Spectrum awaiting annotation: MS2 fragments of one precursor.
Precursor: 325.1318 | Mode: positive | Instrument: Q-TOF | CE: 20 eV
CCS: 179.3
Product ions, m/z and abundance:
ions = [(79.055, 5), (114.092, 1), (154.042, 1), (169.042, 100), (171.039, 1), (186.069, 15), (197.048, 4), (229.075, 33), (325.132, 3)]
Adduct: [M+H]+
Formula: C16H21ClN2O3
Smiles: COCC(NC(=O)NC1C=CC(CO)C1)c1ccc(Cl)cc1
